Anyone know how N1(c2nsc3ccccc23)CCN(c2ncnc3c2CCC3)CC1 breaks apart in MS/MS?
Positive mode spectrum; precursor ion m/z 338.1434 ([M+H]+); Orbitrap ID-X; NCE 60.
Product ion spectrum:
masses = { 107.0602, 119.0601, 121.0758, 133.0757, 134.0836, 135.0915, 136.0215, 146.0712, 147.0789, 152.0162, 160.0867, 162.1024, 177.0480, 188.1181, 203.0636, 338.1429 };
heights = { 5, 2, 4, 2, 3, 18, 4, 4, 3, 2, 3, 100, 22, 4, 29, 7 };
